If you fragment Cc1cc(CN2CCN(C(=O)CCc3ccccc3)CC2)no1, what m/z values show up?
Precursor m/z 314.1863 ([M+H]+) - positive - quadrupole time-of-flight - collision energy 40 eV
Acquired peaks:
strong (>30%): 99.092 [C5H11N2+] 105.071 [C8H9+]
medium (5-30%): 91.055 [C7H7+] 182.129 [C9H16N3O+] 231.150 [C14H19N2O+]
weak (<5%): 70.066 [C4H8N+] 77.039 [C6H5+] 84.069 [C4H8N2+] 103.055 [C8H7+] 139.087 [C7H11N2O+] 176.108 [C11H14NO+] 202.123 [C13H16NO+]
